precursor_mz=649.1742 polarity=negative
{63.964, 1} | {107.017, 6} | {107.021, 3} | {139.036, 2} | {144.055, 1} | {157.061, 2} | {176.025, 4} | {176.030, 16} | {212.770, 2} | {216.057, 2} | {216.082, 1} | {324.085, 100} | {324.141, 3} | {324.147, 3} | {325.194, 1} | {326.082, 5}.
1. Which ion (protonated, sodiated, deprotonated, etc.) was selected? [2M-H]-
2. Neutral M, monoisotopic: 325.0919
3. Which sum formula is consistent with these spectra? C14H19N3O2S2
4. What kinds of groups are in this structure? sulfone; thioether; benzene ring
5. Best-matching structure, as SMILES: CC(C)S(=O)(=O)CCCSc1nnc(-c2ccccc2)[nH]1
6. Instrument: Bruker timsTOF Pro 2
7. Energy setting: 20/40/60 eV combined
